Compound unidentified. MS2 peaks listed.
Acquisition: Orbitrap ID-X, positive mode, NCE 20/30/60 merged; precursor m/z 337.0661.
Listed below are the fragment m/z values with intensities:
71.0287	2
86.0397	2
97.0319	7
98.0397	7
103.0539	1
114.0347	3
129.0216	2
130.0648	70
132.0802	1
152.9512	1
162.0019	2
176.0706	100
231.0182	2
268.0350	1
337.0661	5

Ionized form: [M+H]+
From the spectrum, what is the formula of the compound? C15H13FN2O4S
Which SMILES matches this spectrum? O=S(=O)(c1cncc(F)c1)N1Cc2ccccc2CC1C(=O)O
